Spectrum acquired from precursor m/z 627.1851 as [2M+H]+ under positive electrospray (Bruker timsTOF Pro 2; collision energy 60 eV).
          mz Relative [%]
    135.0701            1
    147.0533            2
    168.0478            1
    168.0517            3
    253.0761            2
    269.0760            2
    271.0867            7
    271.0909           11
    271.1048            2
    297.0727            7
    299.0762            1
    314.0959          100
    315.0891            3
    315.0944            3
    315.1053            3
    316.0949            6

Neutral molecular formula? C16H15N3O2S. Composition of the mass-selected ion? C32H31N6O4S2+. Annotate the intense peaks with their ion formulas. 314.0959 C16H16N3O2S+; 271.0909 C15H15N2OS+. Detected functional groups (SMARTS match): amide, benzene ring, thiophene, pyrimidine. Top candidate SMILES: CC(C)c1csc2nc(-c3cccc(C(N)=O)c3)[nH]c(=O)c12. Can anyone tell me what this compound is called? 3-[4-oxo-5-(propan-2-yl)-3H,4H-thieno[2,3-d]pyrimidin-2-yl]benzamide.
